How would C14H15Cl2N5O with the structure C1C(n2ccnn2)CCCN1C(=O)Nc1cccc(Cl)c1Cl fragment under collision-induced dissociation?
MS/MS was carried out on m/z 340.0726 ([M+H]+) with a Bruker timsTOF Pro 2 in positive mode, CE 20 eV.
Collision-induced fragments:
# HIGH
151.087, 179.093, 271.041
# MID
84.082, 97.040, 123.056, 340.073
# LOW
110.061
